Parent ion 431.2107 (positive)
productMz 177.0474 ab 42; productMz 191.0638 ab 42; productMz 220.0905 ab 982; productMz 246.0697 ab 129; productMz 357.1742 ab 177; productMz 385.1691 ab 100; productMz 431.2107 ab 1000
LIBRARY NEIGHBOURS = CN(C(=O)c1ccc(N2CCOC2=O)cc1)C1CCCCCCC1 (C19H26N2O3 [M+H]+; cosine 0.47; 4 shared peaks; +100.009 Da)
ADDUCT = [M+H]+
NEUTRAL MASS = 430.2039
FORMULA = C22H30N4O3S
SMILES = CCOC(=O)C1CCC(CNC(=O)N2CCCn3nc(-c4cccs4)cc3C2)CC1
INSTRUMENT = Orbitrap ID-X
COLLISION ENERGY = 20% (normalized)
